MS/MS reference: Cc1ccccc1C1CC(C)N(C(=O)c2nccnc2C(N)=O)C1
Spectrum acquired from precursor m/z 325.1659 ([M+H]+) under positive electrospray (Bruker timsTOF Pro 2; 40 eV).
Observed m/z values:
#1 159.118;100
#2 105.071;63
#3 131.086;36
#4 248.082;35
#5 117.071;33
#6 144.094;29
#7 162.031;25
#8 142.065;23
#9 222.103;21
#10 266.093;18
#11 176.046;17
#12 132.056;15
Collision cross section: 179.1
